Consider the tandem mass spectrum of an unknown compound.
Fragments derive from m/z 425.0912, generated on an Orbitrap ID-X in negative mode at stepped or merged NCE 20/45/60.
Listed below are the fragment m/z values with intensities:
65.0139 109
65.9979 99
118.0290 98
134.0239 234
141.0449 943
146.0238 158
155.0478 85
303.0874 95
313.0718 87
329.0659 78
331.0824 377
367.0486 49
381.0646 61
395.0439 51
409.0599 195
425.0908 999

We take [M-H]-, so the intact neutral weighs 425.0912 + 1.0073 = 426.0985 Da.
Note: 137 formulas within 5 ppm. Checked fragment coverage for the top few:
C15H18F4N4O4S 0.0 ppm, 100%
C14H19N8O4PS -0.7 ppm, 100%
C15H19ClN8O3S -1.1 ppm, 100%
C20H18N4O5S -3.1 ppm, 100%
Parsimony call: C20H18N4O5S (-3.1 ppm, RDBE 14) beats C15H18F4N4O4S, which covers the fragments equally but needs more heteroatom kinds.
Product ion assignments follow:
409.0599 C19H13N4O5S-, loss of CH4
331.0824 C18H11N4O3-, loss of C2H6O2S
329.0659 C18H9N4O3-, loss of C2H8O2S
313.0718 C18H9N4O2-, loss of C2H8O3S
303.0874 C17H11N4O2-, loss of C3H6O3S
This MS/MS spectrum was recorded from COc1cccc(-c2nc3c(c(S(C)(=O)=O)nn3-c3ccccc3)c(=O)[nH]2)c1OC, which has the formula C20H18N4O5S.
